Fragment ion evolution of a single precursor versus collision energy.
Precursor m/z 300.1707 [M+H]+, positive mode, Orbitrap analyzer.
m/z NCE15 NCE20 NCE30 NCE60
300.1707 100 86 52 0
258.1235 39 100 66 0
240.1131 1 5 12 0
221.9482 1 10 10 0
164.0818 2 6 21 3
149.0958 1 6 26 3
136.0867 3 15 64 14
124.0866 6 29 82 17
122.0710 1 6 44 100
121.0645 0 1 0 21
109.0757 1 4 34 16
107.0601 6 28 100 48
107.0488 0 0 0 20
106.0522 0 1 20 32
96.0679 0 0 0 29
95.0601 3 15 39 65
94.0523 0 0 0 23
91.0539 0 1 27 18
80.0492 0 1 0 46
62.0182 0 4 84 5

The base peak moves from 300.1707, C17H22N3O2+, at the lowest energy to 122.0710, C6H8N3+, at the highest.
FORMULA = C17H21N3O2
SMILES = CC(C)c1ccccc1OCC(=O)N1CCc2[nH]ncc2C1
